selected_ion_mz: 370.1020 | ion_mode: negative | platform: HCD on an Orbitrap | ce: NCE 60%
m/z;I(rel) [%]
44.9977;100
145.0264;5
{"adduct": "[M+HCOO]-", "candidate_formulas": "C15H14F3N3O2 (0.0 ppm), C9H16FN5O7 (+1.3 ppm), C8H14F3N9S (-2.2 ppm), C12H16ClN7O2 (-4.9 ppm); 31 CHNOPSFCl formulas within 5 ppm", "formula": "C15H14F3N3O2", "fragments": "145.0264 C7H4F3-", "smiles": "O=C(C(O)c1cccc(C(F)(F)F)c1)N1CCn2ccnc2C1"}
